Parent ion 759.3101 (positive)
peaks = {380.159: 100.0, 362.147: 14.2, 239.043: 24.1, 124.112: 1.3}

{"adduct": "[2M+H]+", "neutral_mass": "379.1508", "formula": "C19H20F3N3O2", "fragments": "380.159 C19H21F3N3O2+, 362.147 C19H19F3N3O+, 239.043 C11H6F3N2O+", "smiles": "c1cn(-c2ccc(C(=O)N3CC4CCC(O)CC4C3)cc2)nc1C(F)(F)F", "instrument": "Bruker timsTOF Pro 2", "collision_energy": "20/40/60 eV combined", "ccs": "266.9"}
